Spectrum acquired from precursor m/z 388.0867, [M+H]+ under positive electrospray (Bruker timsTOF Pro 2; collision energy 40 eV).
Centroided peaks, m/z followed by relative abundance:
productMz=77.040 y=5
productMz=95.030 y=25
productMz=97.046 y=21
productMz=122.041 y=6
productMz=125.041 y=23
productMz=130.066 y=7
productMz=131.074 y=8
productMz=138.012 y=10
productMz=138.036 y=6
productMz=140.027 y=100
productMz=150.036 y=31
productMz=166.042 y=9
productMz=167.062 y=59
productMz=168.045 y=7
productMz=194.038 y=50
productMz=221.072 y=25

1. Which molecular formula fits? C19H15ClFN3O3
2. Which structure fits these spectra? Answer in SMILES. O=C1CC(c2nc(COc3cccc(F)c3)no2)CN1c1ccc(Cl)cc1
